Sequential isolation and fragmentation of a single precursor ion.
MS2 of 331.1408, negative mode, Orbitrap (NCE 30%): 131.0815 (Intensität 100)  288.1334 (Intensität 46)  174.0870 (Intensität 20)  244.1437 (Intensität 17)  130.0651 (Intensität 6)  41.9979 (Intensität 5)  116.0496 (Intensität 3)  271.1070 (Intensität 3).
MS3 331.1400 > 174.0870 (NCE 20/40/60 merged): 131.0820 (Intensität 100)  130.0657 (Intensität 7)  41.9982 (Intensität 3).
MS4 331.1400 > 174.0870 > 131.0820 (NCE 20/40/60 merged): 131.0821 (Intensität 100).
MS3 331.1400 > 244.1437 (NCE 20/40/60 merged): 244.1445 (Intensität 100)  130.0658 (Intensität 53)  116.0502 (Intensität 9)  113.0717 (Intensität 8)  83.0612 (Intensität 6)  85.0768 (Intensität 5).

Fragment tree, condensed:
C16H19N4O4- -(C2HNO3)-> C14H18N3O-
Ionization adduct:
[M-H]-
Proposed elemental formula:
C16H20N4O4
Which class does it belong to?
Carboxylic acids and derivatives / Amino acids, peptides, and analogues
Assigned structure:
NC(=O)NCCCC(NC(=O)Cn1ccc2ccccc21)C(=O)O
Title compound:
EiM08-11096
